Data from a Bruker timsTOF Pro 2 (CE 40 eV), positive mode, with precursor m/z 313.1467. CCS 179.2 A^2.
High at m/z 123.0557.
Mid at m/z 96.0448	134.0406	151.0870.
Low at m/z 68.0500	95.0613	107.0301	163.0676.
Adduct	[M+H]+
Formula	C17H17FN4O
Smiles	CCOc1ncnc2c1CN(Cc1ccc(C#N)cc1F)CC2
Name	4-({4-ethoxy-5H,6H,7H,8H-pyrido[4,3-d]pyrimidin-6-yl}methyl)-3-fluorobenzonitrile
